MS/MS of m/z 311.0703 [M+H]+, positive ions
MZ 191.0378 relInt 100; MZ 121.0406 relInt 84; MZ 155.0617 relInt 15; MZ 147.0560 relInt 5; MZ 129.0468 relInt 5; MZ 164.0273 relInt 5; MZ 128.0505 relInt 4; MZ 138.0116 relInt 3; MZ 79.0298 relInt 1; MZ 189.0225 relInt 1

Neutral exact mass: 310.0621
Formulas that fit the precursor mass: C16H11ClN4O (+2.9 ppm), C7H17Cl2FN4O4 (+6.2 ppm), C9H5F3N10 (-6.6 ppm), C8H18ClF2N2O4P (-9.9 ppm); 75 CHNOPSFCl formulas within 10 ppm
Deduce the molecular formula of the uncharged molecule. C16H11ClN4O
What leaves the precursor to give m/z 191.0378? C6H4N2O
What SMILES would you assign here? O=C(Nc1cccnc1)c1ccnc(-c2ccc(Cl)cc2)n1
Instrument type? Bruker timsTOF Pro 2
Which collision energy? 40 eV
Collision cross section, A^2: 179.5
